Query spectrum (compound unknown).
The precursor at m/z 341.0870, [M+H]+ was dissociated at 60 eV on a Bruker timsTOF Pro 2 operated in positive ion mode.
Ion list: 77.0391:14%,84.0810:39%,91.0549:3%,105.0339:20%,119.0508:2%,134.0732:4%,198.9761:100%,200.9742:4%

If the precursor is [M+H]+, then M = 341.0870 - 1.0073 = 340.0797 Da.
Elemental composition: C15H21BrN2O2, +3.2 ppm, RDBE 6.
Reading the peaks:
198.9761 C8H8BrO+, loss of C7H14N2O
134.0732 C9H10O+, loss of C6H12BrN2O
105.0339 C7H5O+, loss of C8H17BrN2O
84.0810 C5H10N+, loss of C10H12BrNO2
77.0391 C6H5+, loss of C9H17BrN2O2; phenyl
Likely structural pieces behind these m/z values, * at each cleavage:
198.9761 *Cc1ccc(OC)c(Br)c1
134.0732 *CCc1ccc(OC)c(*)c1
105.0339 *c1ccc(OC)c(*)c1
In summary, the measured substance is COc1ccc(CCC(=O)N2CCCC2CN)cc1Br, of composition C15H21BrN2O2.
